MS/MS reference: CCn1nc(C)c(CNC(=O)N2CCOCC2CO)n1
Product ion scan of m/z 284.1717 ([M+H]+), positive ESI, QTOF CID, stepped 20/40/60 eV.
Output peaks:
(118.0873; 100),
(124.0878; 95),
(96.0567; 23),
(100.0768; 15),
(144.0665; 13),
(284.1724; 6),
(266.1619; 3),
(167.0932; 2),
(141.1139; 2)
Ion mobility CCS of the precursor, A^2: 167.2
